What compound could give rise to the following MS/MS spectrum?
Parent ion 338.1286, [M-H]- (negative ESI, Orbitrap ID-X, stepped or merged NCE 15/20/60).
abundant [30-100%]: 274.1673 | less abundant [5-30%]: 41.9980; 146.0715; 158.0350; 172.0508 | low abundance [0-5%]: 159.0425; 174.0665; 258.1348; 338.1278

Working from [M-H]-: M = 338.1286 + 1.0073 = 339.1359 Da.
21 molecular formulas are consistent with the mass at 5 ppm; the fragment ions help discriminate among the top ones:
C14H21N5O3S -1.9 ppm, 100%
C12H15F2N9O -2.6 ppm, 30%
C22H17N3O -3.8 ppm, 27%
C14H18FN5O4 +4.7 ppm, 30%
The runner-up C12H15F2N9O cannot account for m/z 274.1673, which C14H21N5O3S explains as C14H20N5O-.
C14H21N5O3S was retained as the molecular formula: -1.9 ppm, RDBE 7, best fragment agreement.
Interpreting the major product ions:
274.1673 C14H20N5O-, loss of sulfur dioxide (O2S)
258.1348 C13H16N5O-, loss of CH4O2S
146.0715 C8H8N3-, loss of C6H12N2O3S
41.9980 CNO-, loss of C13H20N4O2S; cyanate
Bond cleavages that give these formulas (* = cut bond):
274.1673 *N(C)c1ccc(NC(=O)N2CCN(C)CC2)cc1N(*)C
Taken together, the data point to CN1CCN(C(=O)Nc2ccc3c(c2)N(C)S(=O)(=O)N3C)CC1 (C14H21N5O3S).
